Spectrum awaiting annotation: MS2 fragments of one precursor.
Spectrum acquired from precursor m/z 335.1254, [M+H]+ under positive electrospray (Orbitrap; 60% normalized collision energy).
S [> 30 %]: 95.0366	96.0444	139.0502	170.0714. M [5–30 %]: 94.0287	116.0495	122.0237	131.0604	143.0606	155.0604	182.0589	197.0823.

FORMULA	C17H14N6O2
SMILES	Cn1nc(-c2ccccc2)c2c(NC(=O)c3cncc(O)c3)[nH]nc21
